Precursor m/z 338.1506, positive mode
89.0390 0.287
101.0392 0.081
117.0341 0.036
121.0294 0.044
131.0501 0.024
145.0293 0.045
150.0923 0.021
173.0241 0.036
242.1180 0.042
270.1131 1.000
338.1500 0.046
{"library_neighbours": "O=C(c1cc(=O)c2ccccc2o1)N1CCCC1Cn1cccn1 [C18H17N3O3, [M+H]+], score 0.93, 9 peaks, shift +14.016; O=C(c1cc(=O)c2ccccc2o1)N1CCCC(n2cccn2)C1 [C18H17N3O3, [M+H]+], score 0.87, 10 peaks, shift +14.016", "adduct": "[M+H]+", "formula": "C19H19N3O3", "groups": "amide, benzene ring, piperidine, pyrazole", "smiles": "O=C(c1cc(=O)c2ccccc2o1)N1CCCCC1Cn1cccn1", "instrument": "Bruker timsTOF Pro 2", "collision_energy": "stepped 20/40/60 eV", "ccs": "181.9"}
